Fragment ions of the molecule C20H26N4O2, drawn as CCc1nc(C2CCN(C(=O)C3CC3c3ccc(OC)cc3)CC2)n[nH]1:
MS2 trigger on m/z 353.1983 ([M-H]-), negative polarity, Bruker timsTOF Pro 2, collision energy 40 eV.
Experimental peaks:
strong (>30%): 179.1304
medium (5-30%): 132.0585 150.1042 162.1039 177.1141 353.1991
weak (<5%): 135.0804 158.0370 164.1064 190.0866
CCS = 201.4
